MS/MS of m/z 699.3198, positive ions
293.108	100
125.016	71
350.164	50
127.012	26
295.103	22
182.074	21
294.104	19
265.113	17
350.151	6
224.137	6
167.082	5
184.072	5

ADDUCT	[2M+H]+
FORMULA	C18H24ClN3O2
FRAGMENTS	182.074 C10H13ClN+, 167.082 C8H11N2O2+, 125.016 C7H6Cl+
GROUPS	amide, lactam, tertiary amine, benzene ring, piperazine, aryl chloride
SMILES	CCN1CC(C(=O)N2CCN(Cc3ccccc3Cl)CC2)CC1=O
INSTRUMENT	Bruker timsTOF Pro 2
COLLISION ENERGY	60 eV
CCS	265.3
